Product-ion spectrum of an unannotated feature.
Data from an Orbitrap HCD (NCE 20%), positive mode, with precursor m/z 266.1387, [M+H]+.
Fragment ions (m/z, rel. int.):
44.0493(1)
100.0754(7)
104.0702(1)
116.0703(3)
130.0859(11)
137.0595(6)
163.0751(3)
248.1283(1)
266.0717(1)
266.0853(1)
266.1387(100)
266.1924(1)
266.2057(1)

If [M+H]+ is correct, the neutral compound is 266.1387 - 1.0073 = 265.1314 Da.
Exam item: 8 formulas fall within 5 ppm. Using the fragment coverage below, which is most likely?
C14H19NO4 +0.1 ppm, 100%
C7H19N7O2S -2.5 ppm, 81%
C9H20ClN5O2 +3.3 ppm, 79%
Fragment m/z 137.0595 (C8H9O2+) is derivable from C14H19NO4 only; C7H19N7O2S lacks the atoms for it.
The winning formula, C14H19NO4, shows a +0.1 ppm deviation and RDBE 6.
Given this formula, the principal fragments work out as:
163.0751 C10H11O2+, loss of C4H9NO2
137.0595 C8H9O2+, loss of C6H11NO2
130.0859 C6H12NO2+, loss of C8H8O2
100.0754 C5H10NO+, loss of C9H10O3
Substructure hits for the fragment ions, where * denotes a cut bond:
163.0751 *CC1Cc2cc(OC)ccc2O1
137.0595 *Cc1cc(OC)ccc1O*
130.0859 *C(*)CN1CC(O)C(O)C1
The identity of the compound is c1c(OC)ccc2c1CC(CN1CC(O)C(O)C1)O2, formula C14H19NO4.
Stereochemistry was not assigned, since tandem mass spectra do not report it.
